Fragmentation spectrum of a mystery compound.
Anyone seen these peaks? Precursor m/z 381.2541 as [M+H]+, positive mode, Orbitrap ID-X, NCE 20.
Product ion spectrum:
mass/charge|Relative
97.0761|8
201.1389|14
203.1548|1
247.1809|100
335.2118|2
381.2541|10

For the [M+H]+ case the neutral comes to 381.2541 - 1.0073 = 380.2468 Da.
Of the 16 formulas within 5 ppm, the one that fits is C24H32N2O2 (+1.2 ppm, RDBE 10).
My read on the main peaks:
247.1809 C15H23N2O+, loss of C9H10O
201.1389 C13H17N2+, loss of C11H16O2
97.0761 C5H9N2+, loss of C19H24O2
Fragment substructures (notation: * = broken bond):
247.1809 *CN1CCN(CC(OCC)c2ccccc2)CC1
201.1389 *CN1CCN(CC(*)c2ccccc2)CC1
Answer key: Eprazinone (C24H32N2O2); SMILES CCOC(CN1CCN(CC(C)C(=O)c2ccccc2)CC1)c1ccccc1
Which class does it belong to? Carbonyl compounds
